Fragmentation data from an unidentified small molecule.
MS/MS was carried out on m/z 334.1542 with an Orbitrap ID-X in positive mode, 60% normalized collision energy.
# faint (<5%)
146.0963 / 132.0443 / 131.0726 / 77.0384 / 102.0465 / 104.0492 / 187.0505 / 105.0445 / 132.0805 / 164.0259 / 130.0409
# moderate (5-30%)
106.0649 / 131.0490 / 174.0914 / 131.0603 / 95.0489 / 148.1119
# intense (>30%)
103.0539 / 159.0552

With [M+H]+ as the ion type, we get M = 334.1542 - 1.0073 = 333.1469.
Only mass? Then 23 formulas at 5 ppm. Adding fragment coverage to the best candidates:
C15H19F4N3O +1.5 ppm, 71%
C13H16FN9O +2.2 ppm, 99%
C20H19N3O2 -2.4 ppm, 99%
C11H21FN7O2P -2.7 ppm, 73%
Fragment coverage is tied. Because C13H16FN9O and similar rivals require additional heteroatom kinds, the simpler C20H19N3O2 is chosen (-2.4 ppm; RDBE 13).
Interpretation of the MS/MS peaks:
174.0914 C11H12NO+, loss of C9H8N2O
159.0552 C9H7N2O+, loss of C11H13NO
131.0603 C8H7N2+, loss of C12H13NO2
131.0490 C9H7O+, loss of C11H13N3O
106.0649 C7H8N+, loss of C13H12N2O2
103.0539 C8H7+, loss of C12H13N3O2
95.0489 C6H7O+, loss of C14H13N3O
Product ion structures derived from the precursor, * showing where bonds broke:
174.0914 *C(=O)N1CC(C)Cc2ccccc21
159.0552 *Cc1n[nH]c(=O)c2ccccc12
Verdict: CC1Cc2ccccc2N(C(=O)Cc2n[nH]c(=O)c3ccccc23)C1 (formula C20H19N3O2).
Mirror-image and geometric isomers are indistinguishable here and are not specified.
